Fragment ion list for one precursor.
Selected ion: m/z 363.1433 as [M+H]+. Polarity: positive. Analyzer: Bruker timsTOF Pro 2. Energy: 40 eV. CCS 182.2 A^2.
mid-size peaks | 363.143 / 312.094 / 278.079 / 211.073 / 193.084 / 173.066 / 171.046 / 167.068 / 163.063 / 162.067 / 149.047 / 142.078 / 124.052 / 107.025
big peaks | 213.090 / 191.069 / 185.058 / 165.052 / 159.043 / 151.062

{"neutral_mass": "362.1354", "precursor_ion": "C18H18F3N4O+", "fragments": "213.090 C12H12F3+; 185.058 C10H8F3+; 151.062 C6H7N4O+", "formula": "C18H17F3N4O", "rdbe": "11", "groups": "aniline nitrogen, benzene ring, pyrrolidine, pyrimidine, trifluoromethyl", "smiles": "Cc1noc2ncnc(N3CCCC3(C)c3ccc(C(F)(F)F)cc3)c12", "name": "2-methyl-1-{3-methyl-[1,2]oxazolo[5,4-d]pyrimidin-4-yl}-2-[4-(trifluoromethyl)phenyl]pyrrolidine"}
